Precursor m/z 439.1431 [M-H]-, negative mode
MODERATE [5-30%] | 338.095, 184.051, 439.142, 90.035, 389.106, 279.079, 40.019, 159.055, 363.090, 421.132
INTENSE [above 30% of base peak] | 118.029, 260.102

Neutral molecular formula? C22H24N4O4S
What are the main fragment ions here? 389.106 C21H17N4O2S-; 279.079 C13H15N2O3S-; 184.051 C10H6N3O-
Precursor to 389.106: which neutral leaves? CH6O2
Write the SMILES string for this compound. COCCNC(=O)c1c(NC(=O)c2cc(-c3ccccc3O)n[nH]2)sc2c1CCCC2
Which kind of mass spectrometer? Orbitrap ID-X, MSn scans merged into one pseudo-MS2
Energy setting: stepped or merged NCE 20/30/40/60
